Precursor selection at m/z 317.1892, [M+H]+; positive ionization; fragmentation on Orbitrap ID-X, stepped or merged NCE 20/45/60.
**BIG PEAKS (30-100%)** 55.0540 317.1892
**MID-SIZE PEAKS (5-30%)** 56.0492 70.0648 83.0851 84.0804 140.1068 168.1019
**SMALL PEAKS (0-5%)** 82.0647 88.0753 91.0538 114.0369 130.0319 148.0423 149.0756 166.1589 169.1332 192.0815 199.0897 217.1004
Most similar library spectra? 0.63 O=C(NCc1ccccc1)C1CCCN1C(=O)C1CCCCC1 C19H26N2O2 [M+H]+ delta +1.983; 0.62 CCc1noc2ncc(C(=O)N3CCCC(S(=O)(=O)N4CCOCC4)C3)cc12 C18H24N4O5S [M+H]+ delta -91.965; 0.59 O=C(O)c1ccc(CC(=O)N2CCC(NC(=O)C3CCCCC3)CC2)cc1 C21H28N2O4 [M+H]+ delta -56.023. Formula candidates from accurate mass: C15H28N2O3S (-0.4 ppm), C18H24F4 (+1.6 ppm), C16H21FN6 (+2.4 ppm), C8H25FN8O2S (+4.4 ppm); 12 CHNOPSFCl formulas within 5 ppm. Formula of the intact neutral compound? C15H28N2O3S. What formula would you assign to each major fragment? 84.0804 C5H10N+, 70.0648 C4H8N+, 55.0540 C4H7+. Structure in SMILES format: O=S(=O)(C1CCCCC1)N1CCC(N2CCOCC2)CC1.
